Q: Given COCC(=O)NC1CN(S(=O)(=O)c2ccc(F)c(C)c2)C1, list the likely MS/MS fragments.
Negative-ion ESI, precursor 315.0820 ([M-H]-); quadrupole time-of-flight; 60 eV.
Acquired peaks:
m/z: 79.981; intensity: 8; annotation: H2NO2S- | m/z: 87.044; intensity: 13; annotation: C4H7O2- | m/z: 109.046; intensity: 100; annotation: C7H6F- | m/z: 124.056; intensity: 7 | m/z: 125.040; intensity: 7 | m/z: 173.007; intensity: 23; annotation: C7H6FO2S-
CCS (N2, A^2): 175.8
